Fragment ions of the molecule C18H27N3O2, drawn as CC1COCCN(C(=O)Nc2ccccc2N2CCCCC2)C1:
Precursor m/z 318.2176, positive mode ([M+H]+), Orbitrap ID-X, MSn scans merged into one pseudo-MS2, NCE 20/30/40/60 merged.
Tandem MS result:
m/z	65.038	69.070	70.028	92.049	116.107	119.060	135.055	147.055	203.118	318.217
norm. int.	4.3	6.2	8.6	3.7	4.4	18.4	11.4	49.3	100.0	9.4
